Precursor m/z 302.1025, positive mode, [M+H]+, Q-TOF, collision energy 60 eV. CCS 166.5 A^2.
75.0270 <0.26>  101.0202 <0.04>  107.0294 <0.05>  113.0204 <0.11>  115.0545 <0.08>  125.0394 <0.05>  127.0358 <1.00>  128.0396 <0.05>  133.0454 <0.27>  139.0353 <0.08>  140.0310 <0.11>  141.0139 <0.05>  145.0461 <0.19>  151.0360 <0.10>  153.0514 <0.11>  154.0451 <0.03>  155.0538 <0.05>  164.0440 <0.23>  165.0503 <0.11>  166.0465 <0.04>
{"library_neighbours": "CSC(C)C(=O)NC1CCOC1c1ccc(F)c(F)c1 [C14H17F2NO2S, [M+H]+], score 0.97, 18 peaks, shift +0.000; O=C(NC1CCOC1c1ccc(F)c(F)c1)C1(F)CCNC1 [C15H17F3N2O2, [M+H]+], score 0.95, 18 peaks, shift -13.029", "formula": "C14H17F2NO2S", "precursor_ion": "C14H18F2NO2S+", "fragments": "164.0440 C10H6F2+, 145.0461 C7H7F2O+, 133.0454 C9H6F+, 127.0358 C7H5F2+, 75.0270 C3H7S+", "rdbe": "6", "smiles": "CSCCC(=O)NC1CCOC1c1ccc(F)c(F)c1"}
